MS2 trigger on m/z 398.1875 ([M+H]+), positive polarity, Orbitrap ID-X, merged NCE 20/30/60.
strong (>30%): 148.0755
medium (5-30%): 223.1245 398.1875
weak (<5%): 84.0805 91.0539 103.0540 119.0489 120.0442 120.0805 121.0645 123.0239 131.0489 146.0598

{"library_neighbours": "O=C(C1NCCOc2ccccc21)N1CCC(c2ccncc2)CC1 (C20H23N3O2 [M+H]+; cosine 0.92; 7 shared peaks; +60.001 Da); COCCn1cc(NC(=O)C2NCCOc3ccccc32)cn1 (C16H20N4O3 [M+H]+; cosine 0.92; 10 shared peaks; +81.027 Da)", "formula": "C22H24FN3O3", "fragments": "223.1245 C12H16FN2O+, 148.0755 C9H10NO+, 131.0489 C9H7O+, 123.0239 C7H4FO+", "smiles": "O=C(NC1CCN(C(=O)C2NCCOc3ccccc32)CC1)c1ccc(F)cc1"}
